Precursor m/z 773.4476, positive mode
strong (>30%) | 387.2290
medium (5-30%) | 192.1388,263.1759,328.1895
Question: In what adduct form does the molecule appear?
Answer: [2M+H]+
Question: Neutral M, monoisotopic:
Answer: 386.2206
Question: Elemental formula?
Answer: C22H30N2O4
Question: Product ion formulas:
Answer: 387.2290 C22H31N2O4+, 263.1759 C15H23N2O2+, 192.1388 C12H18NO+
Question: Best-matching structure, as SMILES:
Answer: COc1ccc(OCCNC(=O)C23CC4CC(CC(NC(C)=O)(C4)C2)C3)cc1
Question: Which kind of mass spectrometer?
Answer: Bruker timsTOF Pro 2
Question: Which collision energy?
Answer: 40 eV
Question: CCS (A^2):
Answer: 279.1
